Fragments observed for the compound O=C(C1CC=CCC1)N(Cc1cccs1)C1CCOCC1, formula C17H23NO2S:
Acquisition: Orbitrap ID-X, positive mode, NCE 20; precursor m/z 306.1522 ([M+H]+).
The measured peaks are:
81.069   4; 97.010   100; 114.091   42; 222.149   5; 306.153   11
